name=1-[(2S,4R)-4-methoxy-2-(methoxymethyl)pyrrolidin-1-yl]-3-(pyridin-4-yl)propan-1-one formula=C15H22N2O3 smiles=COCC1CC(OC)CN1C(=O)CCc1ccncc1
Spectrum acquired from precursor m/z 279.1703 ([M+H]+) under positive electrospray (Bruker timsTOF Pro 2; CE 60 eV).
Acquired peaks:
> 30 % at m/z 106.066 [C7H8N+].
5–30 % at m/z 79.055 [C6H7+] / 78.034 [C5H4N+] / 77.039 [C6H5+].
≤ 5 % at m/z 93.058 [C6H7N+] / 82.066 [C5H8N+] / 80.051 [C5H6N+].
